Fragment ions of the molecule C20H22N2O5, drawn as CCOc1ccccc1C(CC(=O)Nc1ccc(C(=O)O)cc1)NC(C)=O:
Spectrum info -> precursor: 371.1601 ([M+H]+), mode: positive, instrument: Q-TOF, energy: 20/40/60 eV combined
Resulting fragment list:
>30% | 147.045 [C9H7O2+], 150.092 [C9H12NO+], 190.051 [C10H8NO3+], 192.103 [C11H14NO2+], 270.113 [C16H16NO3+], 312.124 [C18H18NO4+]
5-30% | 121.065 [C8H9O+], 128.050 [C9H6N+], 149.097 [C10H13O+], 164.071 [C9H10NO2+], 234.114 [C13H16NO3+], 294.113 [C18H16NO3+]
